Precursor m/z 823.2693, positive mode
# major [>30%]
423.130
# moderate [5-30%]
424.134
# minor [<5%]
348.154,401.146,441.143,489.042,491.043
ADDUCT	[2M+Na]+
FORMULA	C22H19F3N2O2
INSTRUMENT	Bruker timsTOF Pro 2
COLLISION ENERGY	20 eV
